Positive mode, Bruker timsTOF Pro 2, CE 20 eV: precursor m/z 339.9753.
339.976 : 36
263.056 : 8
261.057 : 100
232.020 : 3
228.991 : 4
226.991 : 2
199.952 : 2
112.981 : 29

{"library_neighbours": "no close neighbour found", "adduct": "[M+H]+", "formula": "C12H10BrN3O2S", "fragments": "261.057 C12H11N3O2S+, 112.981 C3HN2OS+", "neutral_losses": "Br (a bromine radical) to 261.057", "smiles": "CC1CN(C(=O)c2cnsn2)c2cc(Br)ccc2O1", "name": "6-bromo-2-methyl-4-(1,2,5-thiadiazole-3-carbonyl)-3,4-dihydro-2H-1,4-benzoxazine"}
